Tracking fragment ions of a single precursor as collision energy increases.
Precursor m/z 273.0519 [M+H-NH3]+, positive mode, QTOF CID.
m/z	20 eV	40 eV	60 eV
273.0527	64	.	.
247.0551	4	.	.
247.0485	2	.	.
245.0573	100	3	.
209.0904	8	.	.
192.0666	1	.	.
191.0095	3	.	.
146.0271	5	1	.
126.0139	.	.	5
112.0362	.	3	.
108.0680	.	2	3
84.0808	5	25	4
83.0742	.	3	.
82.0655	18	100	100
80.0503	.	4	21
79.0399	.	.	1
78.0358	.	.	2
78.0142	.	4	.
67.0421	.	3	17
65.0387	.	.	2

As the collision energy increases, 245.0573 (C7H12F3N2O2S+) gives way to 82.0655 (C5H8N+) as the dominant ion.
FRAGMENTS: 245.0573 C7H12F3N2O2S+, 84.0808 C5H10N+, 82.0655 C5H8N+, 67.0421 C4H5N+
FORMULA: C8H14F3N3O3S
SMILES: FC(F)(F)CNC(=O)C1CCN(S(N)(=O)=O)CC1
